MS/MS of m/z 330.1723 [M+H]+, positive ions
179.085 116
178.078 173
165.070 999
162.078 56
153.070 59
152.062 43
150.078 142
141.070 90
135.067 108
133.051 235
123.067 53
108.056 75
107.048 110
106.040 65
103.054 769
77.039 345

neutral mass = 329.1640
formula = C20H19N5
fragments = 178.078 C14H10+; 165.070 C13H9+; 133.051 C6H5N4+; 103.054 C8H7+; 77.039 C6H5+
smiles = Cn1cnc2c(NCC(c3ccccc3)c3ccccc3)ncnc21
instrument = Bruker timsTOF Pro 2
collision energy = 60 eV
ccs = 177.6
